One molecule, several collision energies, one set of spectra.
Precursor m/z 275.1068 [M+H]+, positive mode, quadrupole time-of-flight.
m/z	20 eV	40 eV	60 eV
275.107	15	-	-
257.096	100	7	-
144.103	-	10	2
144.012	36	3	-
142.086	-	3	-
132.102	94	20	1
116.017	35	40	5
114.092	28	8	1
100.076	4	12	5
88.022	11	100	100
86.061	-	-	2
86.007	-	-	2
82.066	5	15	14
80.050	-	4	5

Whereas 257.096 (C11H17N2O3S+) is the most intense fragment under gentle conditions, 88.022 (C3H6NS+) prevails under harsh ones.
FRAGMENTS: 257.096 C11H17N2O3S+; 144.103 C7H14NO2+; 144.012 C5H6NO2S+; 132.102 C6H14NO2+; 116.017 C4H6NOS+; 114.092 C6H12NO+; 100.076 C5H10NO+; 88.022 C3H6NS+
FORMULA: C11H18N2O4S
SMILES: COC1CC(CO)N(C(=O)CN2CSCC2=O)C1
